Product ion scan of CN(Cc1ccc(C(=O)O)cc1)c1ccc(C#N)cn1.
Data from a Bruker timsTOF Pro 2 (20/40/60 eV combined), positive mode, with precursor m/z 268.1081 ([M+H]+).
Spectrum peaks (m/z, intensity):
strong (>30%): 135.045 107.050
medium (5-30%): 268.109 77.039
weak (<5%): 79.055
